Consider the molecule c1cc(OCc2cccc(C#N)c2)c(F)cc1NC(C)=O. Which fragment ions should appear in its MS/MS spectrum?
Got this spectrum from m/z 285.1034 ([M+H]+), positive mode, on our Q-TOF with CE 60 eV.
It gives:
79.042/0.03
80.050/0.03
89.039/1.00
98.041/0.16
99.048/0.07
116.050/0.81
126.036/0.05
127.043/0.08
